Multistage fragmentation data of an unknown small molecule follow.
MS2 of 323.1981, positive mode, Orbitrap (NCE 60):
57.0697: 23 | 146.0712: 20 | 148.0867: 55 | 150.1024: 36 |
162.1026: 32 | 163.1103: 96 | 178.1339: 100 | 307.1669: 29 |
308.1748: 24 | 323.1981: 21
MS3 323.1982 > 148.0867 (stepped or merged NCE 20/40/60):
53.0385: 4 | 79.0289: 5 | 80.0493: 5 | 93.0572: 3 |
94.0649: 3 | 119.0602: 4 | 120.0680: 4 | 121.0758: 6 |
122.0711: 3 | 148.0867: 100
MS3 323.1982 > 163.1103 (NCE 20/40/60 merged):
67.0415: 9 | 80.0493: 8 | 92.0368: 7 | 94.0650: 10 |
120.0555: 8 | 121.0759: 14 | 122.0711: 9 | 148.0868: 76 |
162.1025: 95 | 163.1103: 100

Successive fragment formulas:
C18H23N6+ -(C10H13N3)-> C8H10N3+
C18H23N6+ -(C9H10N3)-> C9H13N3+
Question: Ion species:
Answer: [M+H]+
Question: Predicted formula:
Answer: C18H22N6
Question: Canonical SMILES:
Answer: N1(c2ccc(C#N)nc2)CCN(c2ccc(C(C)(C)C)nn2)CC1
